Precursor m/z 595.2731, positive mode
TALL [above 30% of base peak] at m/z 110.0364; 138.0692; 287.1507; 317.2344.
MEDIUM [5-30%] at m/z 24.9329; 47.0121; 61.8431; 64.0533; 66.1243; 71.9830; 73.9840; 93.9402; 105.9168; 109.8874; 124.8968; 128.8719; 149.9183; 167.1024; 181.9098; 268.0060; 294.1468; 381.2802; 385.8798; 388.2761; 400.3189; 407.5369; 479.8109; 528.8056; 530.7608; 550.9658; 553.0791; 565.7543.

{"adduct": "[2M+Na]+", "neutral_mass": "286.1430", "formula": "C15H18N4O2", "fragments": "110.0364 C4H4N3O+", "smiles": "N(C(=O)NC1COc2ccccc2C1)c1cnn(CC)c1", "instrument": "Bruker timsTOF Pro 2", "collision_energy": "stepped 20/40/60 eV", "ccs": "290.1"}
